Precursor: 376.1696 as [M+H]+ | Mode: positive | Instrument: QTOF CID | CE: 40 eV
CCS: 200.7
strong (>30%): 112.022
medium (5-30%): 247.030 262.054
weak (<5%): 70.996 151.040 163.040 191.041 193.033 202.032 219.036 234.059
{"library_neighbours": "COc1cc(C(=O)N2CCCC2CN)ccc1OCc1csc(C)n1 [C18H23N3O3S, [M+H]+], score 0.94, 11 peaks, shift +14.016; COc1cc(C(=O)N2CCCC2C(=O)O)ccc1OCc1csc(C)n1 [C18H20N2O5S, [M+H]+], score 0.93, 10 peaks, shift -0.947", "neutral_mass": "375.1617", "candidate_formulas": "C17H19F2N7O (+1.1 ppm), C19H25N3O3S (+1.8 ppm), C18H27ClFNO4 (+2.8 ppm), C12H26FN3O9 (-8.0 ppm), C24H25NOS (-9.0 ppm); 83 CHNOPSFCl formulas within 10 ppm", "formula": "C19H25N3O3S", "precursor_ion": "C19H26N3O3S+", "name": "[(1-{3-methoxy-4-[(2-methyl-1,3-thiazol-4-yl)methoxy]benzoyl}pyrrolidin-3-yl)methyl](methyl)amine", "smiles": "CNCC1CCN(C(=O)c2ccc(OCc3csc(C)n3)c(OC)c2)C1"}
